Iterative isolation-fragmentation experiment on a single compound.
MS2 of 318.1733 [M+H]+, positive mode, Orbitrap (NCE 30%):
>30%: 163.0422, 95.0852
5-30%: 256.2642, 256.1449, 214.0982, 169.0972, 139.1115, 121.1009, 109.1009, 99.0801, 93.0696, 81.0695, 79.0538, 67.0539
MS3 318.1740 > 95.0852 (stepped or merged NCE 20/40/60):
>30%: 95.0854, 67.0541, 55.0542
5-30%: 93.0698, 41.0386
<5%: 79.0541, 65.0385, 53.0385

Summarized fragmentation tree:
C15H28NO4S+ -(C8H17NO4S)-> C7H11+
Q: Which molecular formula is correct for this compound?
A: C15H27NO4S
Q: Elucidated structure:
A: O=S(=O)(CCC1CCOC1)NC1CCCC12CCOCC2
